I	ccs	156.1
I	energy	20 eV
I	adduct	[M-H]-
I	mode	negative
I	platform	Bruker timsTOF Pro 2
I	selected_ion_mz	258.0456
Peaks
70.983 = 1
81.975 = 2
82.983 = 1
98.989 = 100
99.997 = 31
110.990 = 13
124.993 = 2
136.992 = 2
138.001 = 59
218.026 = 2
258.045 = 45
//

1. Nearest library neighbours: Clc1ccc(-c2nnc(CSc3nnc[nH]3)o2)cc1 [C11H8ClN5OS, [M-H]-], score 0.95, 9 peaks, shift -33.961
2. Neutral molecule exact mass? 259.0528
3. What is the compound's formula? C11H9N5OS
4. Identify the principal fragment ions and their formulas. 99.997 C2H2N3S-
5. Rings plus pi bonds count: 10
6. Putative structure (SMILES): c1ccc(-c2nnc(CSc3nnc[nH]3)o2)cc1
